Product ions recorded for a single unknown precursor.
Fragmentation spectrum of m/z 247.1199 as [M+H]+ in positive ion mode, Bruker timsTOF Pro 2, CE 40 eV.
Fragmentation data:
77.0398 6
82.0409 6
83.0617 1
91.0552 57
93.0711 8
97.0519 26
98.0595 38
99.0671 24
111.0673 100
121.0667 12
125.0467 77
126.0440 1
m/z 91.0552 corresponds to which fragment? C7H7+
Loss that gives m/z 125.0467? C8H10O
Key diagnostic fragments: 77.0398 = phenyl
Based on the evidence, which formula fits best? C12H14N4O2
What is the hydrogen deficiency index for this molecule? 8
Substructures: amide, benzene ring
Canonical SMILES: Cc1ccc(OCC(=O)Nc2nncn2C)cc1
Identified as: N-(4-methyl-4H-1,2,4-triazol-3-yl)-2-(4-methylphenoxy)acetamide
